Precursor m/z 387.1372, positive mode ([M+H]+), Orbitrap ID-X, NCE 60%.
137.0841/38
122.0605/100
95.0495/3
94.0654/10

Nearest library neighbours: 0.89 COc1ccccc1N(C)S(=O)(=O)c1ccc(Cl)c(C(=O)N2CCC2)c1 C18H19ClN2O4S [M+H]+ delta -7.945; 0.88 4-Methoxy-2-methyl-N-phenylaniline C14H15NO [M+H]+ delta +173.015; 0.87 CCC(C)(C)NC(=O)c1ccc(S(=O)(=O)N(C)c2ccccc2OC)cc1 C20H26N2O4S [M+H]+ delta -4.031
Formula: C20H22N2O4S
Fragment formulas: 137.0841 C8H11NO+; 122.0605 C7H8NO+; 95.0495 C6H7O+; 94.0654 C6H8N+
Which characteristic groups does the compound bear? amide, methoxy, aniline nitrogen, sulfonamide, benzene ring
Suggested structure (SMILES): C1CC1C(=O)N1CCc2ccc(S(=O)(=O)N(C)c3ccccc3OC)cc21
